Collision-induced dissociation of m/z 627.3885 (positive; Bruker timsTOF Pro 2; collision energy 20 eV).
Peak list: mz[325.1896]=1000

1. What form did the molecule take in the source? [2M+Na]+
2. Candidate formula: C18H26N2O2
3. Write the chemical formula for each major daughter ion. 325.1896 C18H26N2NaO2+
